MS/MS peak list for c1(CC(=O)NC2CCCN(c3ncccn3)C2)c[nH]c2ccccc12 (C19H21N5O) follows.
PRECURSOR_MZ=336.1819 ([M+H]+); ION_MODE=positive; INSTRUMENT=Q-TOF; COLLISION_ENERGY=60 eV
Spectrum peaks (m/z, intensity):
TALL [30-100%]: 108.0560 [C5H6N3+]	130.0655 [C9H8N+]	134.0716 [C7H8N3+]
MEDIUM [5-30%]: 77.0391 [C6H5+]	79.0297 [C4H3N2+]	103.0548	106.0406 [C5H4N3+]	162.1030 [C9H12N3+]
SHORT [0-5%]: 96.0559 [C4H6N3+]	107.0608 [C6H7N2+]	120.0560 [C6H6N3+]	160.0876 [C9H10N3+]
